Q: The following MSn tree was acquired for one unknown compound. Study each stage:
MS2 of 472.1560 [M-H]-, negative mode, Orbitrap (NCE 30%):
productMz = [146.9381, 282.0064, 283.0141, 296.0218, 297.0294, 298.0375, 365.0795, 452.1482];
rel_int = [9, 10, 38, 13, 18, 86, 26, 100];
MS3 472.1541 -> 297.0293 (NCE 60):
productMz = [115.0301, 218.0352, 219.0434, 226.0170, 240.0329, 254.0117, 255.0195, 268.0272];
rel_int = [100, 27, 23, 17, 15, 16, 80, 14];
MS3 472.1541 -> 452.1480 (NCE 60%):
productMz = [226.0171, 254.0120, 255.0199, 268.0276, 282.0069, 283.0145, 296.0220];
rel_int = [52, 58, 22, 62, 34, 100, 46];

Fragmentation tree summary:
C23H24ClFN5O3- -(FH)-> C23H23ClN5O3-
Q: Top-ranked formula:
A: C23H25ClFN5O3
Q: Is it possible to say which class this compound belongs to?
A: Organic acids and derivatives > Carboxylic acids and derivatives > Amino acids, peptides, and analogues
Q: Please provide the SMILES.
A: O(c1cc2c(Nc3cccc(Cl)c3F)ncnc2cc1OC)C1CCN(CC(=O)NC)CC1
Q: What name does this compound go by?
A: Sapitinib
